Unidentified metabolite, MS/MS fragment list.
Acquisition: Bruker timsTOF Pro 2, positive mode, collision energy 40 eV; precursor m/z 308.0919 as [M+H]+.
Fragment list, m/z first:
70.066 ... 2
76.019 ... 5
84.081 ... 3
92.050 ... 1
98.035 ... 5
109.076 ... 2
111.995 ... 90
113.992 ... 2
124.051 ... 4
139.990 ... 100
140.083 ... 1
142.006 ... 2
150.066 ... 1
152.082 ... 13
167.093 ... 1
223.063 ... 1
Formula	C13H14ClN5O2
Smiles	[nH]1[nH]c(C2CCCCN2C(=O)c2cncc(Cl)c2)nc1=O
